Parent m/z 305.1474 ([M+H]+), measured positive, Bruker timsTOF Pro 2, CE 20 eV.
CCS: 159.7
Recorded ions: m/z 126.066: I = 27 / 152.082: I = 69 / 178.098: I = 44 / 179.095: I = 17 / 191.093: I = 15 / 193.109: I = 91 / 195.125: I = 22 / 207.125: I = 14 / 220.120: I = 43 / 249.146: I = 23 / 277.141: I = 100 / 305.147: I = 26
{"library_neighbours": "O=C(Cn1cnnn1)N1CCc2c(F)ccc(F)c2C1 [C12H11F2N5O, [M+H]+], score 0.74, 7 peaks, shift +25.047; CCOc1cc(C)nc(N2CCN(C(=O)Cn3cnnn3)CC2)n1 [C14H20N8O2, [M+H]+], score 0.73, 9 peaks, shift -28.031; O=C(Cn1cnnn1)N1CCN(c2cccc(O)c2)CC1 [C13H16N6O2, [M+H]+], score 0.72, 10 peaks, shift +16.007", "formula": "C12H16N8O2", "smiles": "COc1ccnc(N2CCN(C(=O)Cn3cnnn3)CC2)n1", "name": "1-[4-(4-methoxypyrimidin-2-yl)piperazin-1-yl]-2-(1H-1,2,3,4-tetrazol-1-yl)ethan-1-one"}
